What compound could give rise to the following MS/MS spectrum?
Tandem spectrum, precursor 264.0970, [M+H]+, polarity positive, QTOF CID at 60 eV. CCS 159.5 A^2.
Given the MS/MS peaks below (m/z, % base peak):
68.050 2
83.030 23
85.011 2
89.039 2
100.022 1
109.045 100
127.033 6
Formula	C13H14FN3S
Smiles	Fc1ccccc1CNCc1nnc(C2CC2)s1
